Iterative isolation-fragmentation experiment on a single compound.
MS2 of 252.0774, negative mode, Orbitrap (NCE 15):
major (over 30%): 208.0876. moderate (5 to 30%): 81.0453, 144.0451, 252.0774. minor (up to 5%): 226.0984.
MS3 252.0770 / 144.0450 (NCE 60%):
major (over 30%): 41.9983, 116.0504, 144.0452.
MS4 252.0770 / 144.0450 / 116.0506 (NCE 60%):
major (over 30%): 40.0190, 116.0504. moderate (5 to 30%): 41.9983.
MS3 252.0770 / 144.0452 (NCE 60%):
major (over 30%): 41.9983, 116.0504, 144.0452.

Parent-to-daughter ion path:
C14H10N3O2-, minus C5H4N2O gives C9H6NO-, minus CO gives C8H6N-
- Precursor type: [M-H]-
- Identify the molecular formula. C14H11N3O2
- Structure, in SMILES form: Cc1nccn1-c1cc(C(=O)O)c2ccccc2n1
